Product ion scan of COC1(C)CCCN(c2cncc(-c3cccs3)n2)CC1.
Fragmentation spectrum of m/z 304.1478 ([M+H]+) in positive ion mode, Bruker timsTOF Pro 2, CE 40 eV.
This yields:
(163.0332) 1000 (C8H7N2S+)
(204.0600) 454 (C10H10N3S+)
(304.1485) 451 (C16H22N3OS+)
(99.0811) 382 (C6H11O+)
(272.1227) 298 (C15H18N3S+)
(110.0971) 277 (C7H12N+)
(136.0223) 253
(190.0456) 249 (C9H8N3S+)
CCS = 172.1
